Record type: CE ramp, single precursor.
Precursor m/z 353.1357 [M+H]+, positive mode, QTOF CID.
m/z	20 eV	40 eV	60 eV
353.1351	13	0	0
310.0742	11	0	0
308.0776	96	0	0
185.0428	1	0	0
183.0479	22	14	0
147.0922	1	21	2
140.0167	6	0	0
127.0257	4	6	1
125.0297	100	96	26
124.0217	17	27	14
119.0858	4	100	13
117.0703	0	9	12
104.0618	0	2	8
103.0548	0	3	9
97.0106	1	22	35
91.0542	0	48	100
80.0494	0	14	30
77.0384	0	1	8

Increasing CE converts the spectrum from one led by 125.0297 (C6H7NS+) to one led by 91.0542 (C7H7+).
FRAGMENTS	308.0776 C15H18NO2S2+, 183.0479 C9H11O2S+, 125.0297 C6H7NS+, 124.0217 C6H6NS+, 119.0858 C9H11+, 117.0703 C9H9+, 97.0106 C5H5S+, 91.0542 C7H7+
FORMULA	C17H24N2O2S2
SMILES	CC(C)c1ccc(S(=O)(=O)NCC(c2cccs2)N(C)C)cc1
